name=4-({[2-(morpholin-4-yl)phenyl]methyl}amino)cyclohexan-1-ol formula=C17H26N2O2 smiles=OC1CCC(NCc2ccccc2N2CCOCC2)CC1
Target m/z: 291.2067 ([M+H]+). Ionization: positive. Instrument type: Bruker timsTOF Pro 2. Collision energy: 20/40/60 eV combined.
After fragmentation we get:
**big peaks, >30%** 176.109 [C11H14NO+]
**mid-size peaks, 5-30%** 118.066 [C8H8N+],146.097 [C10H12N+],148.113 [C10H14N+],91.055 [C7H7+],120.082 [C8H10N+],131.074 [C9H9N+]
**small peaks, <5%** 117.059 [C8H7N+],132.081 [C9H10N+],130.066 [C9H8N+],133.089 [C9H11N+]
Ion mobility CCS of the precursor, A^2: 170.6
